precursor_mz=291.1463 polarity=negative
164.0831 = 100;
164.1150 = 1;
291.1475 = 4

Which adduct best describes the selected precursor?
[M-H]-
What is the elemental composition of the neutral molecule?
C14H20N4O3
Any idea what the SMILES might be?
CN(C)C(=O)c1cc(NC(=O)NC2(C)CCOC2)ccn1
Instrument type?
Orbitrap ID-X
Collision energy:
20% (normalized)
